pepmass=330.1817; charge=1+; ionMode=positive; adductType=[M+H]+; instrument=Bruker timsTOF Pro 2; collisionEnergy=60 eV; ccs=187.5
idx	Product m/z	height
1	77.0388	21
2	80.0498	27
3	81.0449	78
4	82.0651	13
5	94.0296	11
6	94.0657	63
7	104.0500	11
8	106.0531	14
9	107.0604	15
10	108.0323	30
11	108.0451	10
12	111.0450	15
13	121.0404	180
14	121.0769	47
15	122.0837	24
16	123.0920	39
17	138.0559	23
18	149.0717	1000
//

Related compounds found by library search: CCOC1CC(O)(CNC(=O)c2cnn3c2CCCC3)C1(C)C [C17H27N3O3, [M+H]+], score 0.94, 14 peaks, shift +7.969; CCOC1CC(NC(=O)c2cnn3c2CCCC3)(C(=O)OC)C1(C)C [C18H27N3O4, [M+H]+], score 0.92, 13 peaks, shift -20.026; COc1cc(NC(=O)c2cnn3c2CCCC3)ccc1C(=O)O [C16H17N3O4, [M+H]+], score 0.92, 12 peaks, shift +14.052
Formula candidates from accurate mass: C13H26F3N3OS (-1.4 ppm), C18H23N3O3 (+1.5 ppm), C12H29Cl2N5O (-1.5 ppm), C16H20FN7 (-6.1 ppm), C16H22F3N3O (+8.9 ppm); 35 CHNOPSFCl formulas within 10 ppm
Which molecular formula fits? C18H23N3O3
Substructure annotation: amide; methoxy; benzene ring; pyrazole
Translate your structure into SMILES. COc1ccc(NC(=O)c2cnn3c2CCCC3)cc1OC(C)C
